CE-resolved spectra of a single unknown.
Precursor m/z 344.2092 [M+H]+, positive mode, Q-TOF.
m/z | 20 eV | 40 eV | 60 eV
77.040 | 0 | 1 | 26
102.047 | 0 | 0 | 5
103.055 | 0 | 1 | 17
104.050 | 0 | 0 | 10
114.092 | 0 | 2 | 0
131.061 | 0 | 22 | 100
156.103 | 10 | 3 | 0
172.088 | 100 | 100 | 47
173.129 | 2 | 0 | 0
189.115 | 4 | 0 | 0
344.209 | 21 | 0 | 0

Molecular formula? C18H25N5O2. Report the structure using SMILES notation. Cc1nc(C(NC(=O)CCNC(=O)C(C)(C)C)c2ccccc2)n[nH]1. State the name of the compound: 2,2-dimethyl-N-(2-{[(5-methyl-1H-1,2,4-triazol-3-yl)(phenyl)methyl]carbamoyl}ethyl)propanamide.
